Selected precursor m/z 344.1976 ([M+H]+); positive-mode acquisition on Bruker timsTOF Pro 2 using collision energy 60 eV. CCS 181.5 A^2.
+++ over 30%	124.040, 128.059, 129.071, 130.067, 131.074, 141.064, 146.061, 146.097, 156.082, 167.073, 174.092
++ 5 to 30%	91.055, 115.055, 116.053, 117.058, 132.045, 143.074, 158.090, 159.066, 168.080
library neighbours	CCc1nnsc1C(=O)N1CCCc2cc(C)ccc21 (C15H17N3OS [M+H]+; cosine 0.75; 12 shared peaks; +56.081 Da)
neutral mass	343.1896
formula	C19H25N3O3
fragments	156.082 C11H10N+, 146.061 C9H8NO+, 129.071 C10H9+
groups	amide, alcohol, tertiary amine, benzene ring, piperidine
smiles	CCc1ocnc1C(=O)Nc1cccc(CN2CCC(CO)CC2)c1
